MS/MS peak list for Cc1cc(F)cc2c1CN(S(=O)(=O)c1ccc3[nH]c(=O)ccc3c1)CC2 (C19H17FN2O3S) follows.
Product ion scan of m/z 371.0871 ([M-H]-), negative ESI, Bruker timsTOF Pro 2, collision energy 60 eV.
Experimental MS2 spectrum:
#1 (114.0353; 178)
#2 (115.0427; 25)
#3 (142.0302; 109)
#4 (143.0375; 999)
#5 (159.0322; 130)
CCS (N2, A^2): 189.2
